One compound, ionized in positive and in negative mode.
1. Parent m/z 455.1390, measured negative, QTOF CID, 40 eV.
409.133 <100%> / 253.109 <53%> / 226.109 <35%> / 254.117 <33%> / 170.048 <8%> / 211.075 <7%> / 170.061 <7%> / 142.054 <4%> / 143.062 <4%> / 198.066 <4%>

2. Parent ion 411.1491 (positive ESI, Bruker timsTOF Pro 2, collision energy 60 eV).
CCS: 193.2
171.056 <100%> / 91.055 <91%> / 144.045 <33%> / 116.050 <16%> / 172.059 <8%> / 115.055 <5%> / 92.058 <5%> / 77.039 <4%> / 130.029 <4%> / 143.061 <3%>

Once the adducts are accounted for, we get 410.1408 from 455.1390 as [M+HCOO]-, 410.1418 from 411.1491 as [M+H]+.
1. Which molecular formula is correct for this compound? C21H22N4O3S
2. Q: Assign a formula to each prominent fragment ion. from the [M+HCOO]- precursor, 409.133 C21H21N4O3S-; 253.109 C14H13N4O-; 198.066 C11H8N3O-; 143.062 C9H7N2-
3. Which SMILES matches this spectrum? O=C(c1c[nH]nc1-c1ccccc1)N1CCN(S(=O)(=O)Cc2ccccc2)CC1
